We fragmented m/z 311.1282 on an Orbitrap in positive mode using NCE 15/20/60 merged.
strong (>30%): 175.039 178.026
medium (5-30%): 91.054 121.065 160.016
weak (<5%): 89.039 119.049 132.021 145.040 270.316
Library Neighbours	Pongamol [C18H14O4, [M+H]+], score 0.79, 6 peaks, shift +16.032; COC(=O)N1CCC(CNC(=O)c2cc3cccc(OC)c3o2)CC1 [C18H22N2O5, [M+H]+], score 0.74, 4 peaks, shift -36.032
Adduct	[M+H]+
Formula	C19H18O4
Precursor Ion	C19H19O4+
Fragments	175.039 C10H7O3+, 160.016 C9H4O3+, 91.054 C7H7+
Diagnostic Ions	91.054 = benzyl/tropylium
Np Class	Shikimates and Phenylpropanoids; Flavonoids
Name	Ovalitenin B
Smiles	COc1c(C(=O)CC(OC)c2ccccc2)ccc2occc12
Main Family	Fabaceae
